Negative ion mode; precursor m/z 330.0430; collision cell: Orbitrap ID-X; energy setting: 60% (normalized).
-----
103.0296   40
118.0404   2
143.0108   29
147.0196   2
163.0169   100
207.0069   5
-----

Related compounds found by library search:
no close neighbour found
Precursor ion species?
[M+Cl]-
Mass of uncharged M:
295.0733
Formulas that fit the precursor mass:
C9H15FN3O5P (+0.9 ppm), C11H13N5O3S (-1.1 ppm), C14H9F4N3 (+1.1 ppm); 23 CHNOPSFCl formulas within 5 ppm
Composition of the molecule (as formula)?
C14H9F4N3
Interpreted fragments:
163.0169 C7H3F4-; 143.0108 C7H2F3-; 103.0296 C6H3N2-
What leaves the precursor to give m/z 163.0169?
C7H6ClN3
Q: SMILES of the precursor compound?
N#Cc1ccc(NCc2cc(F)cc(C(F)(F)F)c2)cn1
